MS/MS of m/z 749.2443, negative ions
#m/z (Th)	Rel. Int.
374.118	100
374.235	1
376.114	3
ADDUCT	[2M-H]-
FORMULA	C18H21N3O4S
INSTRUMENT	Bruker timsTOF Pro 2
COLLISION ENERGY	40 eV
CCS	262.8
